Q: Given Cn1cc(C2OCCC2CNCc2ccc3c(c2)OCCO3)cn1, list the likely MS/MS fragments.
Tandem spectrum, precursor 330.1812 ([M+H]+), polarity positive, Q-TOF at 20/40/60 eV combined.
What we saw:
(70.065 0.030) C4H8N+, (91.053 0.032), (93.072 0.032) C7H9+, (98.095 0.044), (120.057 0.034), (123.045 0.134) C7H7O2+, (131.050 0.020) C9H7O+, (149.060 1.000) C9H9O2+, (178.089 0.051) C10H12NO2+, (210.162 0.021), (246.113 0.022), (259.118 0.033), (301.148 0.026) C16H19N3O3+, (301.158 0.023) C17H21N2O3+
